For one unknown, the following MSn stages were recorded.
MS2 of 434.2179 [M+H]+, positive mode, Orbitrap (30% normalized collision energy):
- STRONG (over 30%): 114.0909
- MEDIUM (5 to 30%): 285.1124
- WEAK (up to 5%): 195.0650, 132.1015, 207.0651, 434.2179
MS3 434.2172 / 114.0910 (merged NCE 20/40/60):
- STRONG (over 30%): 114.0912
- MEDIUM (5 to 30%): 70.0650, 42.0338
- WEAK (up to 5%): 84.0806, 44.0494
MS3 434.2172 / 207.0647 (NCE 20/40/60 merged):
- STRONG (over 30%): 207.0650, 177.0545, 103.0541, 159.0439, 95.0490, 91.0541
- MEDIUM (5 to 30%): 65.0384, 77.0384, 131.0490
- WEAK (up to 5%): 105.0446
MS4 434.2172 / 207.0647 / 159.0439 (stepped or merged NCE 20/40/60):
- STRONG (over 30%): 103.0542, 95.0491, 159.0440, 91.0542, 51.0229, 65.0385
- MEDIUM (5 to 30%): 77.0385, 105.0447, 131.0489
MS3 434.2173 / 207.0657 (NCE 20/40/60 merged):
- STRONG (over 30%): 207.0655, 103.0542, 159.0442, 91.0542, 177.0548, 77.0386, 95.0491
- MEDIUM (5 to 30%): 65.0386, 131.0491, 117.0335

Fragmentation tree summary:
C23H32NO7+, minus C17H20O6 gives C6H12NO+
C23H32NO7+, minus C12H21NO3 gives C11H11O4+, minus CH4O2 gives C10H7O2+
1. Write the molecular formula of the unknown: C23H31NO7
2. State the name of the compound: mycophenolate mofetil
3. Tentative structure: COc1c(C)c2c(c(O)c1CC=C(C)CCC(=O)OCCN1CCOCC1)C(=O)OC2
